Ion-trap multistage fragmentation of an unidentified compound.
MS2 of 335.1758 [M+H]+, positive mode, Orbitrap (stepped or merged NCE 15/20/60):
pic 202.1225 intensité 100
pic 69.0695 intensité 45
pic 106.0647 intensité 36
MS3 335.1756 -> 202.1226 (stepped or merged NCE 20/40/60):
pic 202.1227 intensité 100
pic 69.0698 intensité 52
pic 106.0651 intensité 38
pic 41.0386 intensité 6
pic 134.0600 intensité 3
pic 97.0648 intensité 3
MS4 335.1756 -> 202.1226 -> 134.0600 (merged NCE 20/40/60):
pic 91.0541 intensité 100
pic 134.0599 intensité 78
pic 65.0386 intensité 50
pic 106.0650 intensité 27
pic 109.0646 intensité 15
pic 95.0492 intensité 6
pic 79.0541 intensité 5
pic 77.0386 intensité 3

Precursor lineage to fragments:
C21H23N2O2+ -(C8H7NO)-> C13H16NO+ -(C5H8)-> C8H8NO+
formula	C21H22N2O2
smiles	N#CCc1ccc(OCc2cccc(NC(=O)C3CCCC3)c2)cc1
